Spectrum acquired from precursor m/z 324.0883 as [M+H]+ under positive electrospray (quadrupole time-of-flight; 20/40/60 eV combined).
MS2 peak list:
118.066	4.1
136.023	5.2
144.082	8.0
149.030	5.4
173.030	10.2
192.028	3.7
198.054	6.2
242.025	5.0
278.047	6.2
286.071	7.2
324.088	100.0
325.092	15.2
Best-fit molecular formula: C13H16F3NO3S. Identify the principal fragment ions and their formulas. 286.071 C13H14F2NO2S+, 278.047 C11H11F3NO2S+, 149.030 C8H7NS+, 118.066 C5H9FNO+. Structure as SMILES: CCS(=O)(=O)c1ccccc1N1CCC(O)(C(F)(F)F)C1.
